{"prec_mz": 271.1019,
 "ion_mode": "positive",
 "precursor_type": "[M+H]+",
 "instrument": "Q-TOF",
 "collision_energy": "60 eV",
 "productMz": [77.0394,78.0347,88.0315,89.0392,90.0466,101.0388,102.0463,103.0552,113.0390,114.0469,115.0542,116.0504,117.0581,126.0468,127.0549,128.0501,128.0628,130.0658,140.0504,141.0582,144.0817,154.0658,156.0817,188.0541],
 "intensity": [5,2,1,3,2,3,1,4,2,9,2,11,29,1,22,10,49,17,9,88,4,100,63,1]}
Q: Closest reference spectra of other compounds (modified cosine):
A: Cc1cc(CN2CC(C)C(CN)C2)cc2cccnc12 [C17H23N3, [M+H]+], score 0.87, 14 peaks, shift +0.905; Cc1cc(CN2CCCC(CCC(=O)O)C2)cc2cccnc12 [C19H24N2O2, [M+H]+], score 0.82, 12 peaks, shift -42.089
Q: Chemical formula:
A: C14H14N4S
Q: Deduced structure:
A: Cc1cc(CSc2nncn2C)c2ncccc2c1
Q: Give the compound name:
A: 6-methyl-8-{[(4-methyl-4H-1,2,4-triazol-3-yl)sulfanyl]methyl}quinoline
